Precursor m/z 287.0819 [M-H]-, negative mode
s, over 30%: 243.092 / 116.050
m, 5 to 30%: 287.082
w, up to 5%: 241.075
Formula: C18H12N2O2
Fragments: 243.092 C17H11N2-; 241.075 C17H9N2-; 116.050 C8H6N-
Groups: carboxylic acid, benzene ring, pyridine, indole
Smiles: O=C(O)c1cc(-c2c[nH]c3ccccc23)nc2ccccc12
Instrument: Orbitrap ID-X
Collision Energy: NCE 15/20/60 merged
